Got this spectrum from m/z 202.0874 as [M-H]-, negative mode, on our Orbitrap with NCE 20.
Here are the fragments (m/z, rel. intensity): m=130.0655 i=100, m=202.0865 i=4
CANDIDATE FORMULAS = C12H13NO2 (+0.2 ppm), C5H13N7S (-3.1 ppm), C7H14ClN5 (+4.4 ppm)
FORMULA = C12H13NO2
RDBE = 7
SMILES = Cc1ccc2c(ccn2CCC(=O)O)c1
